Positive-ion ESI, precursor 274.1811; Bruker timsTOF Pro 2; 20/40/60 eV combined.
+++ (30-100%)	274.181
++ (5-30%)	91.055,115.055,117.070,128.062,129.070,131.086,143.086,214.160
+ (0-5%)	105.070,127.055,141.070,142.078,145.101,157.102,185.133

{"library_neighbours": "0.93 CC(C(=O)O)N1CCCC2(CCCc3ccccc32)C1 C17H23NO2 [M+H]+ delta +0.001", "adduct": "[M+H]+", "formula": "C17H23NO2", "fragments": "131.086 C10H11+, 129.070 C10H9+, 128.062 C10H8+", "groups": "carboxylic acid, tertiary amine, benzene ring, piperidine", "smiles": "C(CC(=O)O)N1CCCC2(CCCc3ccccc32)C1", "name": "3-{3,4-dihydro-2H-spiro[naphthalene-1,3'-piperidin]-1'-yl}propanoic acid"}
